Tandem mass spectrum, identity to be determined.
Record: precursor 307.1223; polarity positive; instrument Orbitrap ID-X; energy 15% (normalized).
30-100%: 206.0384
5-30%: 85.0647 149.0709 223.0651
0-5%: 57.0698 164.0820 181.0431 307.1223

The [M+H]+ assignment implies a neutral mass of 307.1223 - 1.0073 = 306.1150 Da.
22 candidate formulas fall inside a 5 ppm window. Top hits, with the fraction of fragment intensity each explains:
C14H18N4O2S -0.1 ppm, 100%
C12H20FN2O4P +1.8 ppm, 98%
C9H19ClN8S +2.7 ppm, 96%
C11H16F2N4O4 +3.5 ppm, 99%
Peak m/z 181.0431 is consistent with C8H9N2OS+, a subformula of C14H18N4O2S but not of C11H16F2N4O4.
The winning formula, C14H18N4O2S, shows a -0.1 ppm deviation and RDBE 8.
MS2 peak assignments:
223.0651 C9H11N4OS+, loss of C5H8O
206.0384 C9H8N3OS+, loss of C5H11NO
164.0820 C8H10N3O+, loss of C6H9NOS
149.0709 C8H9N2O+, loss of C6H10N2OS
85.0647 C5H9O+, loss of C9H10N4OS
57.0698 C4H9+, loss of C10H10N4O2S; butyl cation
All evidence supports C14H18N4O2S with the connectivity S=C(NC(=O)CC(C)C)Nn1c(C)cc(C)c(C#N)c1=O.
